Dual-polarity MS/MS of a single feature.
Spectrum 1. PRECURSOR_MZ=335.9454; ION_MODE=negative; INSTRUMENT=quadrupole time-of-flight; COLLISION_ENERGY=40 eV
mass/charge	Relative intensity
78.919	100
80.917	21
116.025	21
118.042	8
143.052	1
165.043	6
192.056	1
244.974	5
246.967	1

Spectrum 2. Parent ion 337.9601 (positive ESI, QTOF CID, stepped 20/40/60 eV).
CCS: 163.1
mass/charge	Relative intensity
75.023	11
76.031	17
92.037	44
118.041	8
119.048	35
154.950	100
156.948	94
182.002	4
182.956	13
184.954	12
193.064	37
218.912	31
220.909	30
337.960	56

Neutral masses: 336.9527 from 335.9454 as [M-H]-, 336.9528 from 337.9601 as [M+H]+.
Determine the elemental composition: C12H8BrN3O2S
Annotated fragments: from the [M-H]- precursor, 118.042 C6H4N3-; 116.025 C6H2N3-; 78.919 Br-
Library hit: 2-bromo-N-(4-cyanopyridin-2-yl)benzene-1-sulfonamide
Compound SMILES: N#Cc1ccnc(NS(=O)(=O)c2ccccc2Br)c1
